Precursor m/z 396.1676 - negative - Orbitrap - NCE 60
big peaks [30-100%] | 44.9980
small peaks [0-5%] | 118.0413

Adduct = [M+HCOO]-
Formula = C19H21N5O2
Smiles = O=C(c1cccc(NCc2cnc3ccnn3c2)c1)N1CCCC(O)C1
